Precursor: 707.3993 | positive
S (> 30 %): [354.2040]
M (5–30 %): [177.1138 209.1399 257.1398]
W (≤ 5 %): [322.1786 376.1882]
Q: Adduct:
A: [2M+H]+
Q: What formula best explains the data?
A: C18H23N7O
Q: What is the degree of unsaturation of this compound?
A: 11
Q: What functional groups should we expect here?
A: methoxy; tertiary amine; pyridine; pyrrolidine; imidazole
Q: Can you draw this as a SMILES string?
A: COC1CC(c2nc(-c3cccnc3)c[nH]2)N(Cc2nnc(C)n2C)C1
Q: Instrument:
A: Bruker timsTOF Pro 2
Q: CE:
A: 40 eV
Q: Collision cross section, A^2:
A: 255.2
